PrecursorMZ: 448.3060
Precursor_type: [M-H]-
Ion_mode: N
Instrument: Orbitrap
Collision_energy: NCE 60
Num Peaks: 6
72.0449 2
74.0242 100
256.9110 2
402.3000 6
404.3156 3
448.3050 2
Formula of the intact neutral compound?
C26H43NO5
Sum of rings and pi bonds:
6
Identify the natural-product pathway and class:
Terpenoids / Steroids
Can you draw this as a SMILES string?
C12CCC3C(CC(O)C4(C)C(C(C)CCC(=O)NCC(=O)O)CCC34)C1(C)CCC(O)C2
Best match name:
Glycodeoxycholic acid
From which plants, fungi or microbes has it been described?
Streptomyces nigra, Caenorhabditis elegans
